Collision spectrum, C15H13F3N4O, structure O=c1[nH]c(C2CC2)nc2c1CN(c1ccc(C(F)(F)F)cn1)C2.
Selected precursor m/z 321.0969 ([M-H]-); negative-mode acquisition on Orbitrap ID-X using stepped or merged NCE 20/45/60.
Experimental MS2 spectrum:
321.0968 : 100% C15H12F3N4O- / 294.0859 : 6% C14H11F3N3O- / 274.0798 : 2% C14H10F2N3O- / 227.0433 : 2% / 174.0671 : 7% C9H8N3O- / 161.0331 : 4% C6H4F3N2-
149.0718 : 3% C8H9N2O- / 66.0346 : 18% / 41.9982 : 6% CNO-
